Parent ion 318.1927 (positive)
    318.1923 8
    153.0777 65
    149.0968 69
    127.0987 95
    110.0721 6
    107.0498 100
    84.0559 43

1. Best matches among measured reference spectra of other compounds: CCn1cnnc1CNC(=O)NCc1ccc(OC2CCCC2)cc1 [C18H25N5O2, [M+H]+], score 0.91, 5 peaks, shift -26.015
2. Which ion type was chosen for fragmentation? [M+H]+
3. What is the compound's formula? C16H23N5O2
4. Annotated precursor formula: C16H24N5O2+
5. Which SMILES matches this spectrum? CC(C)Oc1ccc(CNC(=O)NC(C)c2nncn2C)cc1
6. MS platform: Bruker timsTOF Pro 2
7. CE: 20 eV
8. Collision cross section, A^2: 178.9
